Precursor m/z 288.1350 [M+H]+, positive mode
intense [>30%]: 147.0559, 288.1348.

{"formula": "C15H17N3O3", "smiles": "O=C(NC1CCCCC1O)c1cc(-c2ccncc2)on1", "instrument": "Bruker timsTOF Pro 2", "collision_energy": "20 eV", "ccs": "181.8"}
